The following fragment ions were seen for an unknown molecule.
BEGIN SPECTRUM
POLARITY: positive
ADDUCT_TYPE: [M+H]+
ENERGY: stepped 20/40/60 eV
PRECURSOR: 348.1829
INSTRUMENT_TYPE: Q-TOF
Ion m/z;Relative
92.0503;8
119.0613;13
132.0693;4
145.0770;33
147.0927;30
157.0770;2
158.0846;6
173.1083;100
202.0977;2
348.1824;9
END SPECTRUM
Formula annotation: C20H21N5O. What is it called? N-(4-cyanophenyl)-2-{[1-(1-ethyl-1H-1,3-benzodiazol-2-yl)ethyl]amino}acetamide. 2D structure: CCn1c(C(C)NCC(=O)Nc2ccc(C#N)cc2)nc2ccccc21.
